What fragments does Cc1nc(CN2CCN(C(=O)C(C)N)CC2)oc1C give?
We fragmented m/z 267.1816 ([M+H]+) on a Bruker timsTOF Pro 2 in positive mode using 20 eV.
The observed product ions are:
267.182 <31>(C13H23N4O2+) 196.145 <100>(C10H18N3O+) 170.130 <27>(C8H16N3O+) 158.129 <8>(C7H16N3O+) 153.103 <6>(C8H13N2O+) 110.061 <20>(C6H8NO+) 99.092 <8>(C5H11N2+)
CCS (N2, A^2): 159.4
